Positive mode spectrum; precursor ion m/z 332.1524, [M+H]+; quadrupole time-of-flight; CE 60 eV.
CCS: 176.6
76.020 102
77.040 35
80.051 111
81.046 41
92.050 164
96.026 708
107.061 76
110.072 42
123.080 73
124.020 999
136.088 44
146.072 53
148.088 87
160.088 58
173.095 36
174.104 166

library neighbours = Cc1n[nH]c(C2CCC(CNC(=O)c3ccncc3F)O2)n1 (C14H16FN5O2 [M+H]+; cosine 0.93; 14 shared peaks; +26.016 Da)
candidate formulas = C16H18FN5O2 (+2.0 ppm), C12H27Cl2N3O3 (+6.6 ppm), C11H21N7O3S (+7.4 ppm); 45 CHNOPSFCl formulas within 10 ppm
formula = C16H18FN5O2
precursor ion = C16H19FN5O2+
fragments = 124.020 C6H3FNO+; 96.026 C5H3FN+
smiles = O=C(NCC1CCC(c2nc(C3CC3)n[nH]2)O1)c1ccncc1F
